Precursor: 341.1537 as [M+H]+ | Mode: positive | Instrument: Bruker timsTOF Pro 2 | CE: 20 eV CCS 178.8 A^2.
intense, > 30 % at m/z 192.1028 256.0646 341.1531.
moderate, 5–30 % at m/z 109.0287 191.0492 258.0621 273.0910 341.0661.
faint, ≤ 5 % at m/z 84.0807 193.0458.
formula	C16H24N2O4S
smiles	C1C(S(=O)(=O)NC2CCCC2)CCCN1C(=O)c1ccc(C)o1
name	N-cyclopentyl-1-(5-methylfuran-2-carbonyl)piperidine-3-sulfonamide
